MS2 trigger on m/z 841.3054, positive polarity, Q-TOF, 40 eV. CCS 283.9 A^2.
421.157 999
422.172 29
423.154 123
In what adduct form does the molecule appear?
[2M+H]+
MolecularFormula:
C21H26Cl2N4O
IHD?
10
